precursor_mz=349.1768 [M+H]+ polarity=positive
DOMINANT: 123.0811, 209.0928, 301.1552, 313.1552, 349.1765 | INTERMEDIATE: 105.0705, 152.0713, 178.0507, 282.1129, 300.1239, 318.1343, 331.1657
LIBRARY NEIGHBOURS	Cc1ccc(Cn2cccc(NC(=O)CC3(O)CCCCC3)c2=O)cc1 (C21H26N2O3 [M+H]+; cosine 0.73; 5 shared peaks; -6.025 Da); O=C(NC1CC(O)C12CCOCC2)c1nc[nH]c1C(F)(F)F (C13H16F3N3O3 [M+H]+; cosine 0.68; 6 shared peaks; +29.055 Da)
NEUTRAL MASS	348.1685
FORMULA	C18H24N2O5
FRAGMENTS	331.1657 C18H23N2O4+, 318.1343 C17H20NO5+, 313.1552 C18H21N2O3+, 301.1552 C17H21N2O3+, 300.1239 C17H18NO4+, 209.0928 C10H13N2O3+, 178.0507 C9H8NO3+, 123.0811 C8H11O+
SMILES	CNC(=O)c1cccc(OCC(=O)NC2CC(O)C23CCOCC3)c1
INSTRUMENT	Bruker timsTOF Pro 2
COLLISION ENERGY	20 eV
CCS	175.6
